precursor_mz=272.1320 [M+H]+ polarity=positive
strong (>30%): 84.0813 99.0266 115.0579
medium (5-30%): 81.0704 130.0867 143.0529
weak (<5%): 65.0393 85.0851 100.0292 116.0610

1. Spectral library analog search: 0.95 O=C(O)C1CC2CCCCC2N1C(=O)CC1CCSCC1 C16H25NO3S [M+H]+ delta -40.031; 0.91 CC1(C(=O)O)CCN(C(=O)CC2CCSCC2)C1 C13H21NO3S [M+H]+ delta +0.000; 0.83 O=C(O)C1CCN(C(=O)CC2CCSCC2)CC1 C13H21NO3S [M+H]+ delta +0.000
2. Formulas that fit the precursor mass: C13H21NO3S (+1.9 ppm), C9H20F2N3O2P (-5.2 ppm), C10H19F2NO5 (+5.9 ppm), C11H18FN5S (-7.3 ppm), C12H24Cl2FN (-8.3 ppm); 15 CHNOPSFCl formulas within 10 ppm
3. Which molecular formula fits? C13H21NO3S
4. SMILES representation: O=C(O)C1CCCCN1C(=O)CC1CCSCC1
5. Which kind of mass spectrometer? Bruker timsTOF Pro 2
6. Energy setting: 40 eV
7. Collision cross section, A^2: 161.2
